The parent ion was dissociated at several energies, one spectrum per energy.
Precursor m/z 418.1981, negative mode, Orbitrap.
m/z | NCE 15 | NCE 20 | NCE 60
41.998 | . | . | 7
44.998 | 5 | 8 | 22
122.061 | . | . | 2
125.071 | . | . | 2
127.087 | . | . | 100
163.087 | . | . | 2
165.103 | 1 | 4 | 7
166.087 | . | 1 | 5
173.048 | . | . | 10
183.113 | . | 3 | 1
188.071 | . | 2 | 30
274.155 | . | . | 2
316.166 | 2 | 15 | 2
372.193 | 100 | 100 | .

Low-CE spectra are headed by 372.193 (C20H26N3O4-); high-CE spectra are headed by 127.087 (C6H11N2O-).
Question: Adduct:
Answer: [M+HCOO]-
Question: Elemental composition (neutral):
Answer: C20H27N3O4
Question: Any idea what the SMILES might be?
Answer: CCC(=O)N1CCCCC1C(=O)NC1CC(=O)N(c2cccc(OC)c2)C1
